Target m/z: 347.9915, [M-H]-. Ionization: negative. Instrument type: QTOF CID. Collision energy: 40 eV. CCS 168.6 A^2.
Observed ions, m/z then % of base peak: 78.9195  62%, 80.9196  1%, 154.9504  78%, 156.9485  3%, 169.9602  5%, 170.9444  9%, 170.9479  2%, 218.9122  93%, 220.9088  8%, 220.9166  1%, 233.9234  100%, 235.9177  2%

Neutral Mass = 348.9983
Formula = C12H16BrNO4S
Groups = carboxylic acid; sulfonamide; benzene ring; aryl bromide
Name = 2-(4-bromobenzenesulfonamido)-3-methylpentanoic acid
Smiles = c1cc(S(=O)(=O)NC(C(=O)O)C(C)CC)ccc1Br
